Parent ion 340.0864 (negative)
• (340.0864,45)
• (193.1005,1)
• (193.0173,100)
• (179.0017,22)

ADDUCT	[M-H]-
FORMULA	C18H16ClN3O2
PRECURSOR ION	C18H15ClN3O2-
SMILES	Cc1ccc(C)c(NC(=O)Cn2cnc3cc(Cl)ccc3c2=O)c1
INSTRUMENT	Bruker timsTOF Pro 2
COLLISION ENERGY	20 eV
CCS	184.4
